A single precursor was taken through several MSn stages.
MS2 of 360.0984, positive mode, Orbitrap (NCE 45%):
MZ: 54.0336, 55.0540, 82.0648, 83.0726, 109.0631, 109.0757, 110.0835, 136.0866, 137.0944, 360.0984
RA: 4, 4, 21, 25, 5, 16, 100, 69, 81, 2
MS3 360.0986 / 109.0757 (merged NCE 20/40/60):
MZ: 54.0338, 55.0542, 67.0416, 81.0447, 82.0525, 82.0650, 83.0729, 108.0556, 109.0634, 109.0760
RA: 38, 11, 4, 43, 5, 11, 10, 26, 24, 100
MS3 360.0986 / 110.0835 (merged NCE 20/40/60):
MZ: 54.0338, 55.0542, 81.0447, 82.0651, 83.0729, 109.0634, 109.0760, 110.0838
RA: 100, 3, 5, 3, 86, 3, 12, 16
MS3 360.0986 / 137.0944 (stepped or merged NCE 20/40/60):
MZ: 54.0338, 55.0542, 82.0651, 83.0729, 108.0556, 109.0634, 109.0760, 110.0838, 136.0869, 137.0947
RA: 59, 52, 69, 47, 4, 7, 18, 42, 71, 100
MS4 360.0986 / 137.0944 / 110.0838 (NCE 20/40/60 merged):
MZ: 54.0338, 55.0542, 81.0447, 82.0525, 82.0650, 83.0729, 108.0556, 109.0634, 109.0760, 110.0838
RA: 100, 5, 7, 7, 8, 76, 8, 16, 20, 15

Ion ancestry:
C15H17F3N3O2S+, minus C9H8F3NO2S gives C6H9N2+
C15H17F3N3O2S+, minus C9H7F3NO2S gives C6H10N2+
C15H17F3N3O2S+, minus C8H6F3O2S gives C7H11N3+, minus CHN gives C6H10N2+
- Ion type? [M+H]+
- Determine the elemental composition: C15H16F3N3O2S
- Proposed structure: O=S(=O)(Nc1cnn2c1CCCC2)c1ccc(CC(F)(F)F)cc1
